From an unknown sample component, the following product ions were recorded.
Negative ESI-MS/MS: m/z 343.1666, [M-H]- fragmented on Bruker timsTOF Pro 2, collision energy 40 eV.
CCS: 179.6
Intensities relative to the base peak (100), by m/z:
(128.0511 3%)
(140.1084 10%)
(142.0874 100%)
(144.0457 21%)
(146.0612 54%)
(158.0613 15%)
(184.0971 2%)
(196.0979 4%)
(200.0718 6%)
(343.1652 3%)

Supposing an [M-H]- ion, M works out to 343.1666 + 1.0073 = 344.1739 Da.
10 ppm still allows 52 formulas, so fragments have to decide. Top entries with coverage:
C19H24N2O4 +0.8 ppm, 100%
C12H24N8O2S -1.2 ppm, 97%
C13H25N6O3P +3.8 ppm, 97%
Taking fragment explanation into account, C19H24N2O4 ranks highest (+0.8 ppm; RDBE 9).
Sub-formulas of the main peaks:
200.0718 C12H10NO2-, loss of C7H13NO2
196.0979 C10H14NO3-, loss of C9H9NO
158.0613 C10H8NO-, loss of C9H15NO3
146.0612 C9H8NO-, loss of C10H15NO3
144.0457 C9H6NO-, loss of C10H17NO3
142.0874 C7H12NO2-, loss of C12H11NO2
140.1084 C8H14NO-, loss of C11H9NO3
Structural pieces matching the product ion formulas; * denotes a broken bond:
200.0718 *C(=O)CCC1Cc2ccccc2NC1=O
196.0979 *CCC(=O)N1CCCC(CC(=O)O)C1
158.0613 *CC1Cc2ccccc2NC1=O
146.0612 *C1Cc2ccccc2NC1=O
The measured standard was 2-{1-[3-(2-oxo-1,2,3,4-tetrahydroquinolin-3-yl)propanoyl]piperidin-3-yl}acetic acid (C19H24N2O4), SMILES O=C(O)CC1CCCN(C(=O)CCC2Cc3ccccc3NC2=O)C1.
